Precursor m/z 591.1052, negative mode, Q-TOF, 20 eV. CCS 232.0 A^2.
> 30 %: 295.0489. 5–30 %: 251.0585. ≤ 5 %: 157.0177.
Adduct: [2M-H]-
Neutral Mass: 296.0564
Formula: C13H13ClN2O4
Fragments: 295.0489 C13H12ClN2O4-, 251.0585 C12H12ClN2O2-
Smiles: Cc1oc(CN(C)C(=O)c2cc(Cl)c[nH]2)cc1C(=O)O
